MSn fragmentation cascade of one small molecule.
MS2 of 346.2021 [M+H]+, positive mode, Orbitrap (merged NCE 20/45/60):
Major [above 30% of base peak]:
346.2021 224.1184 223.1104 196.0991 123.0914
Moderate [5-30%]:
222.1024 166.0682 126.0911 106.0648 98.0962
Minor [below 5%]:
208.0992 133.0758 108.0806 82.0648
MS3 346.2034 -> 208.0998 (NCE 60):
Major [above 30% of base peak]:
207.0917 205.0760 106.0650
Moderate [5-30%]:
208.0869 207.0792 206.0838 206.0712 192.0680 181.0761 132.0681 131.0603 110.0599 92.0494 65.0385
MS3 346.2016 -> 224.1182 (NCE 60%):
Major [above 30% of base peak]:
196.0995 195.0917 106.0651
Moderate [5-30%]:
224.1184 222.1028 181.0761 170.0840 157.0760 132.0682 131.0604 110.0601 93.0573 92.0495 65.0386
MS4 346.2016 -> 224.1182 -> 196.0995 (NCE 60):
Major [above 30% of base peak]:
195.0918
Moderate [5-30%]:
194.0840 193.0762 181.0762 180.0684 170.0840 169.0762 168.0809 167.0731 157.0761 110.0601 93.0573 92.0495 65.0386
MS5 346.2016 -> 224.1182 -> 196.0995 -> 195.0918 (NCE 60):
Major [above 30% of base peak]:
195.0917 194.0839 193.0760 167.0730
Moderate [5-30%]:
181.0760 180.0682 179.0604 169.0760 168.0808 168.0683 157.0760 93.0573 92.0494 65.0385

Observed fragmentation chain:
C21H24N5+ -(C7H12N3)-> C14H12N2+
C21H24N5+ -(C7H10N2)-> C14H14N3+ -(CH2N)-> C13H12N2+ -(H)-> C13H11N2+
formula	C21H23N5
smiles	Cc1cccn2cc(-c3ccc(NC(C)c4cc(C)n(C)n4)cc3)nc12
